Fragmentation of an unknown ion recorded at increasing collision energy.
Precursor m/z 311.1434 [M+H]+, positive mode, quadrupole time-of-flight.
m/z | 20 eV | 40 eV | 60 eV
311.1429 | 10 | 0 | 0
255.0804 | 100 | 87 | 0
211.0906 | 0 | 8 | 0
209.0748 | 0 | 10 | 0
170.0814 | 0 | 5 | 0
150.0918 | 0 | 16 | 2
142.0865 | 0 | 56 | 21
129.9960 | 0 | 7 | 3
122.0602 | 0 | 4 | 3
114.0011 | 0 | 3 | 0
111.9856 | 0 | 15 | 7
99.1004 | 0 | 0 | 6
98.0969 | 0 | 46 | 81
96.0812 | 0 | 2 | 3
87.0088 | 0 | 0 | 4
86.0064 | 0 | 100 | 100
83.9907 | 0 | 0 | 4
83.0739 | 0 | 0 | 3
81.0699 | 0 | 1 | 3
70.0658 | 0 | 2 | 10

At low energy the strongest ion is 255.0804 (C11H15N2O3S+), but at high energy 86.0064 (C3H4NS+) outgrows it.
Elemental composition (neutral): C15H22N2O3S. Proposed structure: CC1CCCN(C(=O)c2cncs2)C1C(=O)OC(C)(C)C.
